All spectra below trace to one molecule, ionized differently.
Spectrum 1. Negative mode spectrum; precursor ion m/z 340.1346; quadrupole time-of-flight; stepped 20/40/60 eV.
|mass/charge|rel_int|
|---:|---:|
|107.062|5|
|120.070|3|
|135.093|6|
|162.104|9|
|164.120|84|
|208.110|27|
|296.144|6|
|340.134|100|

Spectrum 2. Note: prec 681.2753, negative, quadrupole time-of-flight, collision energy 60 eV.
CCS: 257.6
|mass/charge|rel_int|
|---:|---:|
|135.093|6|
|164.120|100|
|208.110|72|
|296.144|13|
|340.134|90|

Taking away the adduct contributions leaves 341.1419 from 340.1346 as [M-H]-; 341.1413 from 681.2753 as [2M-H]-.
{"formula": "C15H23N3O4S", "fragments": "from the [M-H]- precursor, 296.144 C14H22N3O2S-, 208.110 C10H14N3O2-, 164.120 C9H14N3-, 162.104 C9H12N3-, 135.093 C8H11N2-", "name": "2-(1-cyclobutylmethanesulfonylpiperidin-4-yl)-4-methyl-1H-imidazole-5-carboxylic acid", "smiles": "Cc1nc(C2CCN(S(=O)(=O)CC3CCC3)CC2)[nH]c1C(=O)O"}
